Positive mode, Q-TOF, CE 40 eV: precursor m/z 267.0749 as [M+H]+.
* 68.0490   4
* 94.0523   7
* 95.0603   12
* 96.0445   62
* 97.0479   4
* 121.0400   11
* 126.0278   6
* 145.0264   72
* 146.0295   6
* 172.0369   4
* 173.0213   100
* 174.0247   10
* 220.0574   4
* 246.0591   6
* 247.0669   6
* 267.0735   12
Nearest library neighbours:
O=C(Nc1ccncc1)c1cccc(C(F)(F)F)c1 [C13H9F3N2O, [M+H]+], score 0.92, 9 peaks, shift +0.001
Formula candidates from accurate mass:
C10H10F4N2O2 (-0.8 ppm), C8H15FN4OS2 (+1.8 ppm), C13H9F3N2O (+3.5 ppm), C11H14N4S2 (+6.1 ppm); 33 CHNOPSFCl formulas within 10 ppm
Identify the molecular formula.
C13H9F3N2O
What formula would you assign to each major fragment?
247.0669 C13H9F2N2O+; 246.0591 C13H8F2N2O+; 173.0213 C8H4F3O+; 145.0264 C7H4F3+; 126.0278 C7H4F2+; 121.0400 C6H5N2O+; 95.0603 C5H7N2+; 94.0523 C5H6N2+
SMILES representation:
O=C(Nc1cccnc1)c1cccc(C(F)(F)F)c1
Proposed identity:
N-(pyridin-3-yl)-3-(trifluoromethyl)benzamide
